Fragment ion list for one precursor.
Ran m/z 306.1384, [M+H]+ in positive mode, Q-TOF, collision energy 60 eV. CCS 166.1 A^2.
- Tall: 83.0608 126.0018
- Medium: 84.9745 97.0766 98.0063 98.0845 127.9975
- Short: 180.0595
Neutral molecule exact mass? 305.1310. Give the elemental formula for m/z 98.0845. C5H10N2+. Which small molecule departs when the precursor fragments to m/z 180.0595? C6H10N2O. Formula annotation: C14H19N5OS. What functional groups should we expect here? amide, tertiary amine, piperazine, imidazole. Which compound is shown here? 1-methyl-4-(3-methyl-1,2-thiazole-4-carbonyl)-2-(1-methyl-1H-imidazol-2-yl)piperazine. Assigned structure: Cc1nscc1C(=O)N1CCN(C)C(c2nccn2C)C1.
